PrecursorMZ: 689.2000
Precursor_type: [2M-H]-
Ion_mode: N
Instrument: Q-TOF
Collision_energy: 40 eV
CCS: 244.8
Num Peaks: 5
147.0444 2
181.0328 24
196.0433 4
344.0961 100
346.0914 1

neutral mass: 345.1035
formula: C18H19NO4S
fragments: 344.0961 C18H18NO4S-, 196.0433 C9H10NO2S-, 181.0328 C9H9O2S-
smiles: O=C(O)C(Cc1ccccc1)NS(=O)(=O)c1ccc2c(c1)CCC2
